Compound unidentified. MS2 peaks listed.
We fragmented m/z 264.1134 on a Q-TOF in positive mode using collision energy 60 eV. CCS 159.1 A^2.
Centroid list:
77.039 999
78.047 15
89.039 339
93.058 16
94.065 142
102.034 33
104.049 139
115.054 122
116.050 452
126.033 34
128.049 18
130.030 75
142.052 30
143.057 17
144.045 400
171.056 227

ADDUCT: [M+H]+
FORMULA: C16H13N3O
SMILES: O=C(Nc1ccccc1)c1c[nH]nc1-c1ccccc1
NAME: N,3-diphenyl-1H-pyrazole-4-carboxamide
